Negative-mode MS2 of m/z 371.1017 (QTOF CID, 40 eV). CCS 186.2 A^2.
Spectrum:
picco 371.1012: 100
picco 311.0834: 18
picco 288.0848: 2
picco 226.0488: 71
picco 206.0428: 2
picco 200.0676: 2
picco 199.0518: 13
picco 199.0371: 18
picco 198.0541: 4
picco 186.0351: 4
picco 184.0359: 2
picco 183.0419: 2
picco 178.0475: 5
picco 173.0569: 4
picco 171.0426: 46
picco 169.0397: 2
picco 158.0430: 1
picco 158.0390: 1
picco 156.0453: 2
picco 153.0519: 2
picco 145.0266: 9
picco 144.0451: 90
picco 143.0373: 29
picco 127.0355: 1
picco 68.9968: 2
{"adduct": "[M-H]-", "neutral_mass": "372.1086", "fragments": "311.0834 C20H11N2O2-, 226.0488 C11H7F3NO-, 199.0518 C11H7N2O2-, 199.0371 C10H6F3O-, 171.0426 C9H6F3-, 145.0266 C7H4F3-, 144.0451 C9H6NO-, 143.0373 C9H5NO-", "formula": "C20H15F3N2O2", "rdbe": "13", "smiles": "O=C(c1c[nH]c(=O)c2ccccc12)N1CCc2cccc(C(F)(F)F)c2C1"}
